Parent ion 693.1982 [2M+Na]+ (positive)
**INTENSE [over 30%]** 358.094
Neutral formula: C16H18ClN3O3. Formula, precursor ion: C32H36Cl2N6NaO6+. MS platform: Bruker timsTOF Pro 2. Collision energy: 60 eV. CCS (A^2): 275.4.
